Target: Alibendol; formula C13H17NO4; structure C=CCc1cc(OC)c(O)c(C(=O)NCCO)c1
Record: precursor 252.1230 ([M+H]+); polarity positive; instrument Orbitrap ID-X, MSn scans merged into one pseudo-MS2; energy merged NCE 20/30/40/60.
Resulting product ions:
55.0178 [2] | 65.0384 [8] | 77.0385 [9] | 79.0541 [11] | 91.0541 [33] | 92.0619 [4] | 94.0413 [3] | 95.0491 [6] | 103.0541 [9] | 105.0335 [4] |
105.0698 [5] | 107.0491 [2] | 115.0542 [5] | 119.0491 [6] | 120.0569 [17] | 131.0491 [4] | 147.0440 [3] | 148.0519 [5] | 191.0701 [100] | 252.1227 [2]
